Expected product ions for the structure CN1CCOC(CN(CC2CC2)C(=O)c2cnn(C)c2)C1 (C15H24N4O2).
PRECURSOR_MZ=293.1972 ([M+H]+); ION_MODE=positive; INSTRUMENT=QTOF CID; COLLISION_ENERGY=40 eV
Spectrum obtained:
109.0400 100.0 "C5H5N2O+"
112.0761 2.1 "C6H10NO+"
114.0916 6.0 "C6H12NO+"
